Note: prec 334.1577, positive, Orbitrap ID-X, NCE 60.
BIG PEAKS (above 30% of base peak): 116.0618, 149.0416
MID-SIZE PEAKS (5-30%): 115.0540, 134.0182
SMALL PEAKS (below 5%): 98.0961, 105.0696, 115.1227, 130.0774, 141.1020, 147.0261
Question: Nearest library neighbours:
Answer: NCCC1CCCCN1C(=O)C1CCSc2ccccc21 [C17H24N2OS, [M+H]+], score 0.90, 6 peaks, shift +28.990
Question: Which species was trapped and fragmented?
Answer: [M+H]+
Question: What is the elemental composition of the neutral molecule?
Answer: C17H23N3O2S
Question: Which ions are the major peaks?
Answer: 149.0416 C9H9S+; 134.0182 C8H6S+; 116.0618 C9H8+; 115.0540 C9H7+
Question: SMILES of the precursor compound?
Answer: NC(=O)NCC1CCCN(C(=O)C2CCSc3ccccc32)C1
